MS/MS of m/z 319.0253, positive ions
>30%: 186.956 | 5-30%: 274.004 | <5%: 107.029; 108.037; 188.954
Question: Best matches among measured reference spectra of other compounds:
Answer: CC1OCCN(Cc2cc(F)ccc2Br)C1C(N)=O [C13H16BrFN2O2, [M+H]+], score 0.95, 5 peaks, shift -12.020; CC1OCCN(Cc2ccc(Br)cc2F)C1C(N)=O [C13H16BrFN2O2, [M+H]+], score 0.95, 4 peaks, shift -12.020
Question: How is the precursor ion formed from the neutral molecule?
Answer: [M+H]+
Question: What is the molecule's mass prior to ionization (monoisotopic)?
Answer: 318.0179
Question: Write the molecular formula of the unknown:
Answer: C12H13BrF2N2O
Question: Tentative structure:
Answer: NC(=O)C1CC(F)CN1Cc1cc(Br)ccc1F
Question: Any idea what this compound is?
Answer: rac-(2R,4S)-1-[(5-bromo-2-fluorophenyl)methyl]-4-fluoropyrrolidine-2-carboxamide
Question: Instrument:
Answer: Bruker timsTOF Pro 2
Question: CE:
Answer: 40 eV
Question: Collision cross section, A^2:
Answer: 158.5
